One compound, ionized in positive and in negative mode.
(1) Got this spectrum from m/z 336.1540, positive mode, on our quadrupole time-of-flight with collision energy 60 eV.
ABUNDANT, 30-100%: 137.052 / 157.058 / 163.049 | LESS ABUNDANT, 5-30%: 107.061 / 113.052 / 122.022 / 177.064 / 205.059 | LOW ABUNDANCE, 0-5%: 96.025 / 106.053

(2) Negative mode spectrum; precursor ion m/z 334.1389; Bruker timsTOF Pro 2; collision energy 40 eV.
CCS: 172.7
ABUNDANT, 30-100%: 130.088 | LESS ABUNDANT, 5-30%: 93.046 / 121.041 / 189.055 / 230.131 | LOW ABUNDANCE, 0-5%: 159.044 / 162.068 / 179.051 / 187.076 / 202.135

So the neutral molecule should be 335.1467 from 336.1540 as [M+H]+, 335.1462 from 334.1389 as [M-H]-.
Formula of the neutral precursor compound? C14H20F3N3O3
Major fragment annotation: from the [M-H]- precursor, 202.135 C12H16N3-, 130.088 C6H12NO2-, 93.046 C5H5N2-
Assigned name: (2S)-4-methyl-2-[4,4,4-trifluoro-3-(1-methyl-1H-imidazol-2-yl)butanamido]pentanoic acid
Molecular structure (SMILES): CC(C)CC(NC(=O)CC(c1nccn1C)C(F)(F)F)C(=O)O
